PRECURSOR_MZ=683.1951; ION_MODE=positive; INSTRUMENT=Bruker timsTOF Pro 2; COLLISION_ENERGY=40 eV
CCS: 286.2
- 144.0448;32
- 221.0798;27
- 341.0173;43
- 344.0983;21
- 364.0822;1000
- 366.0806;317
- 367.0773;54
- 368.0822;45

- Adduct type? [2M+H]+
- What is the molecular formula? C18H16ClN3O2
- Detected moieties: amide, benzene ring, indole, aryl chloride
- Best-matching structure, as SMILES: CCC(=O)Nc1ccc(Cl)c(NC(=O)c2cccc3cc[nH]c23)c1
